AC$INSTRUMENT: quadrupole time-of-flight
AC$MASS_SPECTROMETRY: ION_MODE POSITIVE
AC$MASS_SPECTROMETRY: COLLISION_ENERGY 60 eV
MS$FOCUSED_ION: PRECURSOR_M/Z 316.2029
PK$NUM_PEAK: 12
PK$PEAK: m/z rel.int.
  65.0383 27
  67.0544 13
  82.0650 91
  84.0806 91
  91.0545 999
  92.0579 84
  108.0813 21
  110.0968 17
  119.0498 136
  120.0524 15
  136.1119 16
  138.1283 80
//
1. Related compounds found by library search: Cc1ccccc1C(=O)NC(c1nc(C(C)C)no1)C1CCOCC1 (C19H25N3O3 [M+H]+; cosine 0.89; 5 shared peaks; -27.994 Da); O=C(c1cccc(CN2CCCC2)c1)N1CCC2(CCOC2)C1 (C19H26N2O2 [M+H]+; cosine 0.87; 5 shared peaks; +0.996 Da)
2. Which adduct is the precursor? [M+H]+
3. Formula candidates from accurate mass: C15H26FN3O3 (-0.6 ppm), C9H27FN7O2P (+2.7 ppm), C17H30ClNO2 (-2.8 ppm), C18H25N3O2 (+3.0 ppm); 19 CHNOPSFCl formulas within 10 ppm
4. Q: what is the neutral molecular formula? C18H25N3O2
5. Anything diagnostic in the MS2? 91.0545 = benzyl/tropylium, 84.0806 = tetrahydropyridinium (piperidine type)
6. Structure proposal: C=C(C)CN1CCC(NC(=O)NC2COc3ccccc32)CC1
